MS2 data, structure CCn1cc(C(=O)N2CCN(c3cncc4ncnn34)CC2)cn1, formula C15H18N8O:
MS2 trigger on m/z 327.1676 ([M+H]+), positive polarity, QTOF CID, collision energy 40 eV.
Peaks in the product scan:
+++ (above 30% of base peak): m/z 123.056 [C6H7N2O+], 95.025 [C4H3N2O+]
++ (5-30%): m/z 192.114 [C10H14N3O+], 164.083 [C8H10N3O+]
Collision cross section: 181.8
